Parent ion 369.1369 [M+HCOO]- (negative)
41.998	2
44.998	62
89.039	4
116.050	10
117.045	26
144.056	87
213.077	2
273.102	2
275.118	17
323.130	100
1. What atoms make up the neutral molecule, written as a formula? C18H17FN4O
2. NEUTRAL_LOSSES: CH2O2 (formic acid from the adduct) to 323.130
3. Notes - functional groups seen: amide, benzene ring, aryl fluoride
4. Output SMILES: c1(-c2ccccc2)cn(CCNC(=O)c2cccc(C)c2F)nn1
5. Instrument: Orbitrap ID-X
6. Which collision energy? NCE 15/20/60 merged
